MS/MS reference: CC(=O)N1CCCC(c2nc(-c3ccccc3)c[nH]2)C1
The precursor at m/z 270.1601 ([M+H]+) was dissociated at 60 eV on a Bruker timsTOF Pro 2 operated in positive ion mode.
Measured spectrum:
m/z	91.055	103.055	117.058	118.065	130.066	157.076	158.084	171.092	183.092	195.092	197.108	199.123
Abundance	87	26	34	100	15	50	60	38	14	32	16	27
CCS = 163.5
